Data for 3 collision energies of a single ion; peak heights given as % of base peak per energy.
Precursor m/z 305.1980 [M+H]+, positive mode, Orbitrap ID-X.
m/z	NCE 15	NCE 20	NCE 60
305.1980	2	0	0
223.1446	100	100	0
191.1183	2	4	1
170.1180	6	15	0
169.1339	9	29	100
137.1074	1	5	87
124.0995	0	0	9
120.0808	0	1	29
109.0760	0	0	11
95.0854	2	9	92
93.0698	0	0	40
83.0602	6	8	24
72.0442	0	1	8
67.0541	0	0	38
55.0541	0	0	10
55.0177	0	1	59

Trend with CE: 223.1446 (C12H19N2O2+) dominant early, 169.1339 (C9H17N2O+) dominant late.
{"fragments": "223.1446 C12H19N2O2+, 169.1339 C9H17N2O+, 137.1074 C8H13N2+, 109.0760 C6H9N2+, 95.0854 C7H11+, 93.0698 C7H9+, 83.0602 C4H7N2+, 67.0541 C5H7+", "formula": "C16H24N4O2", "smiles": "COCC1(c2noc(CCn3cc(C)cn3)n2)CCCCC1"}
